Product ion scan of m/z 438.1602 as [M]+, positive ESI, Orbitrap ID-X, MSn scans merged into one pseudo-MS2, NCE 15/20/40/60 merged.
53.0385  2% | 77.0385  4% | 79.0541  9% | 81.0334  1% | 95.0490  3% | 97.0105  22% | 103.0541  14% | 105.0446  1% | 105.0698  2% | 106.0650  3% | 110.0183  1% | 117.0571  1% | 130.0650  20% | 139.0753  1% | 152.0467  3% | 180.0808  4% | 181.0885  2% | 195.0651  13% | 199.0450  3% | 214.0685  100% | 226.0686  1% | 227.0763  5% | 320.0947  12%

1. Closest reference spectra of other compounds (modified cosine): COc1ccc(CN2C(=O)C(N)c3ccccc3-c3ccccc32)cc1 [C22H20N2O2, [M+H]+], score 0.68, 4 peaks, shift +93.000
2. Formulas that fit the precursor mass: C24H26N2O4S (-1.3 ppm), C28H18N6 (+3.3 ppm), C22H25F3N2O2S (+4.3 ppm); 111 CHNOPSFCl formulas within 5 ppm
3. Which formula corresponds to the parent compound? C24H26N2O4S
4. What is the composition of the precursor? C24H26N2O4S+
5. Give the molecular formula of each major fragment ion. 214.0685 C13H12NS+, 195.0651 C10H11O4+, 130.0650 C9H8N+, 103.0541 C8H7+, 97.0105 C5H5S+
6. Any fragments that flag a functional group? 77.0385 = phenyl
7. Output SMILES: COc1cc(C(=O)NCC(c2cccs2)N2CCc3ccccc32)cc(OC)c1OC
